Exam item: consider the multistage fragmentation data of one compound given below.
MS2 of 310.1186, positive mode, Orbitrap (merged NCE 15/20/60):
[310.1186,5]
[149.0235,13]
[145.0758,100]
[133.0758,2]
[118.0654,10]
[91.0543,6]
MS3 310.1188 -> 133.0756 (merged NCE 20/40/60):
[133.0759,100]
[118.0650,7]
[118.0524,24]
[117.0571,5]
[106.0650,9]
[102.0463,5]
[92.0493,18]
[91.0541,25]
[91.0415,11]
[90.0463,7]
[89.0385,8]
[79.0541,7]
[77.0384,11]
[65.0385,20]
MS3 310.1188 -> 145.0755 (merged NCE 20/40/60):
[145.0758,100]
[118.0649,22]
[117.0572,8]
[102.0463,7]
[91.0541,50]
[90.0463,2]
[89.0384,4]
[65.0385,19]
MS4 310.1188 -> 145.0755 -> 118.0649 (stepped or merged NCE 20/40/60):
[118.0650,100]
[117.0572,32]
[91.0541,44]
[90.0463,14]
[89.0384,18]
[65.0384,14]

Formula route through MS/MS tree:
C17H16N3O3+ -(C9H7NO3)-> C8H9N2+
C17H16N3O3+ -(C8H7NO3)-> C9H9N2+ -(CHN)-> C8H8N+
Question: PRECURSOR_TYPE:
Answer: [M+H]+
Question: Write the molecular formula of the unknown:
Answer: C17H15N3O3
Question: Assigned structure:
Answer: Cn1nc(CNC(=O)c2ccc3c(c2)OCO3)c2ccccc21
